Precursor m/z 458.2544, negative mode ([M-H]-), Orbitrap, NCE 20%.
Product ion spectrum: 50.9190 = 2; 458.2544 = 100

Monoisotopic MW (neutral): 459.2634. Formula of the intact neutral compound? C27H33N5O2.
